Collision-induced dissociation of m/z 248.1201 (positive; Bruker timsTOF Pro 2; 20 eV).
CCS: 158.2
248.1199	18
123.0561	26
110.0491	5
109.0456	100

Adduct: [M+H]+
Formula: C13H14FN3O
Precursor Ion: C13H15FN3O+
Smiles: CCn1cc(C(=O)NCc2ccc(F)cc2)cn1
Name: 1-ethyl-N-[(4-fluorophenyl)methyl]-1H-pyrazole-4-carboxamide
